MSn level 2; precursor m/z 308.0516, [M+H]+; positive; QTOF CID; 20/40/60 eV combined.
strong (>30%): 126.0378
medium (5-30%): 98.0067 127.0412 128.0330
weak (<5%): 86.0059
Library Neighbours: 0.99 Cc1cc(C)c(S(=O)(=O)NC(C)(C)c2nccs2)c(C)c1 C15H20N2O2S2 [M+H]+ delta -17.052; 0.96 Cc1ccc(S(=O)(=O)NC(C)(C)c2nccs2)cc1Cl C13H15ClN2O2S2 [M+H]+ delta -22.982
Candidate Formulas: C13H13N3O2S2 (-1.9 ppm), C10H14NO8P (-4.5 ppm), C6H10F4N5O3P (-4.6 ppm), C7H9F4N3O6 (+5.1 ppm), C12H18ClNO2S2 (-7.9 ppm); 72 CHNOPSFCl formulas within 10 ppm
Formula: C13H13N3O2S2
Fragments: 126.0378 C6H8NS+; 86.0059 C3H4NS+
Groups: nitrile; sulfonamide; benzene ring; thiazole
Smiles: CC(C)(NS(=O)(=O)c1ccccc1C#N)c1nccs1
